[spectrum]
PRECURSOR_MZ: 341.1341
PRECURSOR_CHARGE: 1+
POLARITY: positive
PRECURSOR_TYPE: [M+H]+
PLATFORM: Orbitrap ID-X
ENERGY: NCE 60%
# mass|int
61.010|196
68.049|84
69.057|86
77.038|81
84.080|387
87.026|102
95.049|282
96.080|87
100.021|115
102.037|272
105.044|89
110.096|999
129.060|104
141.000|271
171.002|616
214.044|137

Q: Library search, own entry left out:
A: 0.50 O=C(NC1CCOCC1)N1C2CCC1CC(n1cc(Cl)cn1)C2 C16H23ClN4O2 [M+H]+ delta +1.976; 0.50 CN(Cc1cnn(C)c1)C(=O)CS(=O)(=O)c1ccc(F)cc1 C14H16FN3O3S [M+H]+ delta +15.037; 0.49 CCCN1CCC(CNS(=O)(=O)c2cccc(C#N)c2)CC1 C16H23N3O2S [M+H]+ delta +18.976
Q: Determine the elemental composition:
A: C16H24N2O2S2
Q: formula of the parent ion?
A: C16H25N2O2S2+
Q: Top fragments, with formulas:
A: 141.000 C6H5O2S+; 129.060 C6H11NS+; 110.096 C7H12N+; 102.037 C4H8NS+; 100.021 C4H6NS+; 87.026 C4H7S+; 84.080 C5H10N+; 61.010 C2H5S+
Q: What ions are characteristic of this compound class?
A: 77.038 = phenyl
Q: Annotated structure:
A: S(=O)(=O)(c1ccccc1)N1CCCSCC1CN1CCCC1
